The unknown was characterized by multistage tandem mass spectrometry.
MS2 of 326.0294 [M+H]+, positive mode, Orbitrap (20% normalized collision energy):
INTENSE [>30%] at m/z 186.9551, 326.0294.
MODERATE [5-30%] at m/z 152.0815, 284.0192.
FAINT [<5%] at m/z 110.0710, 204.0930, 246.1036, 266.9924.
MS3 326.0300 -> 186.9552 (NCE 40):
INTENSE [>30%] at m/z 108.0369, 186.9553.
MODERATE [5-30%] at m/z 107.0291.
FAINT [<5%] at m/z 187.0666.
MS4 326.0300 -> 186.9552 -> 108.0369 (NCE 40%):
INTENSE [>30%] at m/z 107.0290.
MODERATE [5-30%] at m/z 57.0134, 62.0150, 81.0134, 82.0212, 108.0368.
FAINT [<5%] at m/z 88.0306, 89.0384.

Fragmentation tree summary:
C13H14BrFN3O+ -(C6H9N3O)-> C7H5BrF+ -(Br)-> C7H5F+
Formula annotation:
C13H13BrFN3O
In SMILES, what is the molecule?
CC(=O)N(Cc1cc(F)ccc1Br)c1cnn(C)c1
